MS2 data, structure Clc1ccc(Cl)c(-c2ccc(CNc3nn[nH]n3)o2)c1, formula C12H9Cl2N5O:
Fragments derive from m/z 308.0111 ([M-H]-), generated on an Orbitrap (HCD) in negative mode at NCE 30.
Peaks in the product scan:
308.0104 20
264.9931 100
229.0165 20
224.9869 7
210.9714 5
83.0231 55
42.0093 16
41.0140 3
